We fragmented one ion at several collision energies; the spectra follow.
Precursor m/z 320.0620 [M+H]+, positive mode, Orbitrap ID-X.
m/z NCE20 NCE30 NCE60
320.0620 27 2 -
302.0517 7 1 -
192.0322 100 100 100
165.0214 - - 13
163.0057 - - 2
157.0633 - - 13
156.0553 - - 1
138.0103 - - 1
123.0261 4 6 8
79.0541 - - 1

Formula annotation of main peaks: 192.0322 C9H7ClN3+, 165.0214 C8H6ClN2+, 157.0633 C9H7N3+
Molecular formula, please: C15H14ClN3OS
In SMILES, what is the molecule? OC(CCNc1ncnc2ccc(Cl)cc12)c1ccsc1
